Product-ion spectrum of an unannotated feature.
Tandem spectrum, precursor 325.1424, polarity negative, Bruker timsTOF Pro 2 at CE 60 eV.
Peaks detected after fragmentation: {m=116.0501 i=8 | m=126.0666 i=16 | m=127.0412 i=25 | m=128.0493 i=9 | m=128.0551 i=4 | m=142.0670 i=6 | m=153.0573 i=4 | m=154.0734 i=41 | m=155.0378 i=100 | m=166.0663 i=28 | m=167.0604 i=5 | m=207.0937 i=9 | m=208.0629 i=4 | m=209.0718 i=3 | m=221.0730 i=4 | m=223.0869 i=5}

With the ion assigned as [M-H]-, the free molecule has mass 325.1424 + 1.0073 = 326.1497.
There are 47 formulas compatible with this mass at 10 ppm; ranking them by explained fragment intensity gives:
C16H18N6O2 +1.7 ppm, 89%
C13H19FN6O3 -1.8 ppm, 82%
C14H23N4O3P -3.4 ppm, 81%
C11H18F4N6O +5.7 ppm, 74%
C11H19ClN10 +4.3 ppm, 71%
Top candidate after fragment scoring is C16H18N6O2 at +1.7 ppm with RDBE 11.
Identify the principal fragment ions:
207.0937 C14H11N2-, loss of C2H6N4O2
154.0734 C5H8N5O-, loss of C11H9NO
142.0670 C10H8N-, loss of C6H9N5O2
128.0493 C9H6N-, loss of C7H11N5O2
127.0412 C9H5N-, loss of C7H12N5O2
126.0666 C5H8N3O-, loss of C11H9N3O
116.0501 C8H6N-, loss of C8H11N5O2
ID: [nH]1nnnc1C1CN(C(=O)Cc2cn(C)c3ccccc23)CCO1  FORMULA: C16H18N6O2
